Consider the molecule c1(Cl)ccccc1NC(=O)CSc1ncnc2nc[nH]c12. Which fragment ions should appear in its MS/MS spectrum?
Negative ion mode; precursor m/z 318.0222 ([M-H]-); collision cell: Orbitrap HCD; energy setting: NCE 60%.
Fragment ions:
#m/z	norm. int.	Annotation
72.9747	3	C2HOS-
90.0343	3	C6H4N-
92.0248	4
117.0200	70	C5HN4-
119.0357	100	C5H3N4-
126.0109	15	C6H5ClN-
132.0434	5
149.9998	20	C5H2N4S-
151.0076	33
163.0076	27
165.0232	4
191.0024	48
208.0619	5
